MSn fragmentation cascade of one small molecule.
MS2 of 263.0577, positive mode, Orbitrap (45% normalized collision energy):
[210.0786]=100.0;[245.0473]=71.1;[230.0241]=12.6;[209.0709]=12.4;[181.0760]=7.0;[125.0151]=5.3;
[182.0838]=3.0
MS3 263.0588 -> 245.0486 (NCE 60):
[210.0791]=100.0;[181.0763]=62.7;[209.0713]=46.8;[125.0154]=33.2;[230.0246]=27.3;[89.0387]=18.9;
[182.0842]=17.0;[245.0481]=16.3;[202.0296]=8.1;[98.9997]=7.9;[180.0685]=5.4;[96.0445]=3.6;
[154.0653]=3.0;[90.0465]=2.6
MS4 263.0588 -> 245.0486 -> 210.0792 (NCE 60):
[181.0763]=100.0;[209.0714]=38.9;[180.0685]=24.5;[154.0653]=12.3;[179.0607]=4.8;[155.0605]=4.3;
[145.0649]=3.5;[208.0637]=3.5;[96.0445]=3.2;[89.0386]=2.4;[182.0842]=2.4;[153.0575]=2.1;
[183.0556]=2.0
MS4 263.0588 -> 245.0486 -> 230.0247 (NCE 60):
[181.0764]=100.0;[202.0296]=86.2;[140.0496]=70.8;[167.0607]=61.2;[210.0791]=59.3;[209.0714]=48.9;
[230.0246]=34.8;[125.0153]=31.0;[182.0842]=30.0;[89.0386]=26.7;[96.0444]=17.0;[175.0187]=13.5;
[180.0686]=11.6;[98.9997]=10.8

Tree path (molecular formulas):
C13H12ClN2O2+ -(H2O)-> C13H10ClN2O+ -(Cl)-> C13H10N2O+
C13H12ClN2O2+ -(H2O)-> C13H10ClN2O+ -(CH3)-> C12H7ClN2O+
ADDUCT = [M+H]+
FORMULA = C13H11ClN2O2
SMILES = Cc1c(Cl)cccc1Nc1ncccc1C(=O)O
NAME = Clonixin
